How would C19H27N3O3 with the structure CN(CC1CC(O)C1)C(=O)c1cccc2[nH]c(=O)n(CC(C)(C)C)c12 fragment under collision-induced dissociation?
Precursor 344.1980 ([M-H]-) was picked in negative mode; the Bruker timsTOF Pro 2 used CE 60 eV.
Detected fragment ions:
117.045	27	C7H5N2-
132.033	64	C7H4N2O-
133.040	33	C7H5N2O-
187.088	85	C11H11N2O-
202.062	51	C10H8N3O2-
228.078	65	C12H10N3O2-
242.094	100	C13H12N3O2-
286.120	40	C15H16N3O3-
